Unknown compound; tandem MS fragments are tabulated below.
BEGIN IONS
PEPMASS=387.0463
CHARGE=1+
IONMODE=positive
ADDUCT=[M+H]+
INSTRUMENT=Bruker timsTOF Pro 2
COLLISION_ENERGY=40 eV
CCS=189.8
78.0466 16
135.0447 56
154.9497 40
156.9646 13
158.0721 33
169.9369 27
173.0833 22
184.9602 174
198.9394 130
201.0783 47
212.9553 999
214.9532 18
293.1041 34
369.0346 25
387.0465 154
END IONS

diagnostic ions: 135.0447 = methylenedioxybenzyl or methoxybenzoyl
formula: C17H15BrN4O2
smiles: COc1ccc(Br)c(C(=O)Nc2cccc(-c3n[nH]c(C)n3)c2)c1
